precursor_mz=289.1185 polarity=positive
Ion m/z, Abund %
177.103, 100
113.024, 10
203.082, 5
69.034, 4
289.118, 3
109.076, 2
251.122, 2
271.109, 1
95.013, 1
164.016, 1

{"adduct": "[M+H]+", "formula": "C15H16N2O4", "groups": "carboxylic acid; amide; benzene ring", "smiles": "O=C(Nc1cccc(NC(=O)C2(C(=O)O)CC2)c1)C1CC1", "instrument": "Bruker timsTOF Pro 2", "collision_energy": "20 eV", "ccs": "169.3"}
